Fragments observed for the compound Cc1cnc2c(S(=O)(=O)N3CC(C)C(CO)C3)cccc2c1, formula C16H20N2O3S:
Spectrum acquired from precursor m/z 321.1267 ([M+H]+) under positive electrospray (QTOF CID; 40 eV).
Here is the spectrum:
84.0812 : 21 "C5H10N+" / 96.0814 : 61 "C6H10N+"
114.0920 : 116 "C6H12NO+" / 115.0550 : 219
142.0660 : 999 "C10H8N+" / 144.0811 : 80 "C10H10N+"
160.0765 : 88 / 162.0375 : 23 "C9H8NS+"
190.0329 : 104 "C10H8NOS+" / 206.0276 : 147 "C10H8NO2S+"
321.1260 : 41 "C16H21N2O3S+"
CCS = 172.0
